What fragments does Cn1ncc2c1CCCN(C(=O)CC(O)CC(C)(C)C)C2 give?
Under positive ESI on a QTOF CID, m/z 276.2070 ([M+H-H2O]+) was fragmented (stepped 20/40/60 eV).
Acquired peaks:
HIGH (above 30% of base peak)	109.0761 [C6H9N2+] 152.1190 [C8H14N3+] 276.2067 [C16H26N3O+]
MID (5-30%)	83.0855 [C6H11+]
LOW (below 5%)	95.0601 [C5H7N2+] 123.0915 [C7H11N2+] 135.0927 [C8H11N2+]
Ion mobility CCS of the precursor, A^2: 164.7
